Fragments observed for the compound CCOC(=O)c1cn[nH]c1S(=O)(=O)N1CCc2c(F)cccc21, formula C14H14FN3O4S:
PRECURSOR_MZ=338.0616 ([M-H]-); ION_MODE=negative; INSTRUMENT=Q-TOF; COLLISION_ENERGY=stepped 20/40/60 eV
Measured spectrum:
tall (above 30% of base peak) | 137.0354 [C6H5N2O2-]	338.0617 [C14H13FN3O4S-]
medium (5-30%) | 93.0102	109.0046 [C4HN2O2-]	202.0058
short (below 5%) | 65.0156
Ion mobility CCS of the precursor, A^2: 171.2
